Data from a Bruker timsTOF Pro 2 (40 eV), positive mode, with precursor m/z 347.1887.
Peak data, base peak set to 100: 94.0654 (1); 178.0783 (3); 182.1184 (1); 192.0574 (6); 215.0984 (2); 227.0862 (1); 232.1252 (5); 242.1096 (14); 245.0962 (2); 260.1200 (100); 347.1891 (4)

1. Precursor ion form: [M+H]+
2. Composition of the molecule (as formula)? C18H23FN4O2
3. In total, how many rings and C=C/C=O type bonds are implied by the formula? 9
4. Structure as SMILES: CC1CN(c2nc3c(F)cccc3n2C)CC1C(=O)N1CCOCC1
5. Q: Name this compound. 4-fluoro-1-methyl-2-[(3S,4S)-3-methyl-4-(morpholine-4-carbonyl)pyrrolidin-1-yl]-1H-1,3-benzodiazole
